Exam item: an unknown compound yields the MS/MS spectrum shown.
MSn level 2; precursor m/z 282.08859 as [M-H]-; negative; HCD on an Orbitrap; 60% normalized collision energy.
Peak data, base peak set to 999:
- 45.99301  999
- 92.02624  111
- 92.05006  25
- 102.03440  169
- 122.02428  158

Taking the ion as [M-H]-, the neutral mass is 282.08859 + 1.0073 = 283.0959 Da.
We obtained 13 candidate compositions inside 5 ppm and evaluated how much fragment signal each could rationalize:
C7H15ClFN7O2 -0.4 ppm, 88%
C15H13N3O3 +0.6 ppm, 100%
C12H14FN3O4 -3.4 ppm, 100%
C9H14N7O2P +4.3 ppm, 100%
Fragment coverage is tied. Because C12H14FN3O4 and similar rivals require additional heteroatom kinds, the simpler C15H13N3O3 is chosen (+0.6 ppm; RDBE 11).
Fragment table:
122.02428 C6H4NO2-, loss of C9H8N2O
102.03440 C7H4N-, loss of C8H8N2O3
45.99301 NO2-, loss of C15H12N2O
Each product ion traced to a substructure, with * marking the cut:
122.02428 *c1ccc([N+](=O)[O-])cc1
The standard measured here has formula C15H13N3O3 and structure CN1C(=O)c2ccccc2NC1c1ccc([N+](=O)[O-])cc1.
